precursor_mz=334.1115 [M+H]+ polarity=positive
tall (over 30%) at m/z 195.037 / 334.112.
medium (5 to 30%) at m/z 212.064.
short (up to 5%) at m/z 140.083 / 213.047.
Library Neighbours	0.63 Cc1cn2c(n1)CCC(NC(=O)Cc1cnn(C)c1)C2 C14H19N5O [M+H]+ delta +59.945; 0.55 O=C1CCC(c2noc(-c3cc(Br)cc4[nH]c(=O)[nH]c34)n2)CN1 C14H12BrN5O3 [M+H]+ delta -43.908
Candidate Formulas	C15H13F2N5O2 (+1.5 ppm), C18H15N5S (-1.8 ppm), C16H22Cl2FNO (-6.1 ppm); 68 CHNOPSFCl formulas within 10 ppm
Formula	C15H13F2N5O2
Rdbe	11
Groups	lactam; benzene ring; imidazole
Smiles	O=C1CCC(c2noc(-c3cccc4[nH]c(C(F)F)nc34)n2)CN1
Instrument	Bruker timsTOF Pro 2
Collision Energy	20 eV
Ccs	168.2
